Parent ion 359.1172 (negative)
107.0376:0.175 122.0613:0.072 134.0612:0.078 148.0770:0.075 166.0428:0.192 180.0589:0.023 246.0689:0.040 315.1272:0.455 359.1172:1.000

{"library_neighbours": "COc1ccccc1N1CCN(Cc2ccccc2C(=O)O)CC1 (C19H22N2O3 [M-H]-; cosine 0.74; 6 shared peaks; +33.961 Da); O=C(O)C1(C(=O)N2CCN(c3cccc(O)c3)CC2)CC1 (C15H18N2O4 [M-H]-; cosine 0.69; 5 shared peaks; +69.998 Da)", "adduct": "[M-H]-", "candidate_formulas": "C16H24O7S (+0.6 ppm), C19H21ClN2O3 (+1.1 ppm), C14H26F2O4S2 (+1.2 ppm), C17H26ClO4P (-3.5 ppm); 98 CHNOPSFCl formulas within 10 ppm", "formula": "C19H21ClN2O3", "fragments": "315.1272 C18H20ClN2O-; 166.0428 C9H9ClN-; 134.0612 C8H8NO-", "smiles": "COc1ccccc1N1CCN(Cc2c(Cl)cccc2C(=O)O)CC1", "name": "3-chloro-2-{[4-(2-methoxyphenyl)piperazin-1-yl]methyl}benzoic acid", "instrument": "Bruker timsTOF Pro 2", "collision_energy": "stepped 20/40/60 eV", "ccs": "190.0"}
